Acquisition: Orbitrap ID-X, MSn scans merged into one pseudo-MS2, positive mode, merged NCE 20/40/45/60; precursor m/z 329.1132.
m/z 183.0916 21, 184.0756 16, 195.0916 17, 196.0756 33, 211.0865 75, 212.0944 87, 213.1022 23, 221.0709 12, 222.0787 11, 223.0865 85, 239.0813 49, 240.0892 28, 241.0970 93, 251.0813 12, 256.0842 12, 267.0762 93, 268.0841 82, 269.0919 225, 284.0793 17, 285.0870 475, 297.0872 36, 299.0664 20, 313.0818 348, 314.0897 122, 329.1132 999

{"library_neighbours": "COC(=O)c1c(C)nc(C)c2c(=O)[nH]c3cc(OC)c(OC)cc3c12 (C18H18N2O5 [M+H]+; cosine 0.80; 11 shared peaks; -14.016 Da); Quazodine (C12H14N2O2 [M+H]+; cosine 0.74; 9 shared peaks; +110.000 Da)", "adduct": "[M+H]+", "neutral_mass": "328.1059", "candidate_formulas": "C17H16N2O5 (0.0 ppm), C16H22FO2PS (-0.9 ppm), C12H16F4N2O4 (+4.0 ppm), C14H23ClF2O2S (-4.9 ppm); 34 CHNOPSFCl formulas within 5 ppm", "formula": "C17H16N2O5", "fragments": "314.0897 C16H14N2O5+; 313.0818 C16H13N2O5+; 285.0870 C15H13N2O4+; 269.0919 C15H13N2O3+; 268.0841 C15H12N2O3+; 267.0762 C15H11N2O3+; 241.0970 C14H13N2O2+; 223.0865 C14H11N2O+", "neutral_losses": "CH3 (a methyl radical) to 314.0897", "smiles": "COc1cc2nc(O)c3c(C)nc(C)c(C(=O)O)c3c2cc1OC", "name": "8,9-dimethoxy-2,4-dimethyl-5-oxo-5,6-dihydrobenzo[c][2,7]naphthyridine-1-carboxylic acid"}
